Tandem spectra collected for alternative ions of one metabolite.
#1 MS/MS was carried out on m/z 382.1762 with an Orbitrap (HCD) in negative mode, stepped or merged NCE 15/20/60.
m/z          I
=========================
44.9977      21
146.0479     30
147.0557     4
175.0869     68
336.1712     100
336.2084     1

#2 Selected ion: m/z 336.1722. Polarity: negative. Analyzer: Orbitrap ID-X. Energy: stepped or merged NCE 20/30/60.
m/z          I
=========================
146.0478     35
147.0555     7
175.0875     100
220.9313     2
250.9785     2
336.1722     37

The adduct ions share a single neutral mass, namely 337.1780 from 382.1762 as [M+HCOO]-; 337.1795 from 336.1722 as [M-H]-.
{"formula": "C20H23N3O2", "fragments": "from the [M-H]- precursor, 175.0875 C10H11N2O-, 147.0555 C8H7N2O-, 146.0478 C8H6N2O-", "smiles": "CCN1C(=O)Cc2cc(NC(=O)NCCCc3ccccc3)ccc21"}
